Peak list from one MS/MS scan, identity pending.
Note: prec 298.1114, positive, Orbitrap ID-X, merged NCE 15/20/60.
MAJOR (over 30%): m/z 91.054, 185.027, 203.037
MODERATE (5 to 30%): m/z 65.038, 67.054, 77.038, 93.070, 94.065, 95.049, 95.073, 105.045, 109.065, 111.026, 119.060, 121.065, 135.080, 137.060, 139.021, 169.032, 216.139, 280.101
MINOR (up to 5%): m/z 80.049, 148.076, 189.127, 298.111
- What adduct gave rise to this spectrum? [M+H]+
- Uncharged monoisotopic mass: 297.1035
- Product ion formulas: 280.101 C14H18NO3S+, 185.027 C8H9O3S+, 169.032 C8H9O2S+, 95.049 C6H7O+, 91.054 C7H7+
- Which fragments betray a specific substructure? 77.038 = phenyl
- What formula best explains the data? C14H19NO4S
- RDB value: 6
- Structure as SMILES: COc1ccc(C)cc1S(=O)(=O)N1CC(O)(C2CC2)C1
- Name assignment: 3-cyclopropyl-1-(2-methoxy-5-methylbenzenesulfonyl)azetidin-3-ol
